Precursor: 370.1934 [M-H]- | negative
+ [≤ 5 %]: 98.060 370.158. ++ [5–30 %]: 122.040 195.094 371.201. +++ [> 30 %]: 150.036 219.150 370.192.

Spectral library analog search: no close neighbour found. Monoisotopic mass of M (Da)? 371.2009. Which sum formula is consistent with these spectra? C21H26FN3O2. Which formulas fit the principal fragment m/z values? 219.150 C13H19N2O-; 195.094 C10H12FN2O-; 150.036 C8H5FNO-; 122.040 C7H5FN-. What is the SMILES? CN(CC1(O)CCN(Cc2ccccc2)C1)C(=O)NCc1cccc(F)c1. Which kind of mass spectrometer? Bruker timsTOF Pro 2. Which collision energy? 20 eV. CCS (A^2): 200.9.
